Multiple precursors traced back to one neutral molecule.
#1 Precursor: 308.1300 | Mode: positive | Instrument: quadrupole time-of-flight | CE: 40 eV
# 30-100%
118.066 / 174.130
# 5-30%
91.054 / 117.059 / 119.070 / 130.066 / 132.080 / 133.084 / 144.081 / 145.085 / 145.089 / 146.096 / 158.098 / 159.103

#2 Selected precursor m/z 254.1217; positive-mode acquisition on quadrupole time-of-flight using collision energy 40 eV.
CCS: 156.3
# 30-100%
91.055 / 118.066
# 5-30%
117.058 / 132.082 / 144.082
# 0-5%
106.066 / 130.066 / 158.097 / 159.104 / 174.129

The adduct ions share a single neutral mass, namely 285.1408 from 308.1300 as [M+Na]+; 285.1406 from 254.1217 as [M+H-CH3OH]+.
Molecular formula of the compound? C14H23NO3S
Peak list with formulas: from the [M+Na]+ precursor, 146.096 C10H12N+; 144.081 C10H10N+; 132.080 C9H10N+; 118.066 C8H8N+; 91.054 C7H7+
Deduced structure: CCC(C)(CNc1ccccc1CS(C)(=O)=O)OC
